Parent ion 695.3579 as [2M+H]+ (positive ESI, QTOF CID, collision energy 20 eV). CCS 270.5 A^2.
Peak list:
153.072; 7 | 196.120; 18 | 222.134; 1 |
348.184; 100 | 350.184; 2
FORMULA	C17H22FN5O2
PRECURSOR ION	C34H45F2N10O4+
RDBE	9
GROUPS	amide; methoxy; secondary amine; benzene ring; piperidine; aryl fluoride
SMILES	COc1cccc(F)c1C(C)NC(=O)c1cn(C2CCNCC2)nn1
NAME	N-[1-(2-fluoro-6-methoxyphenyl)ethyl]-1-(piperidin-4-yl)-1H-1,2,3-triazole-4-carboxamide
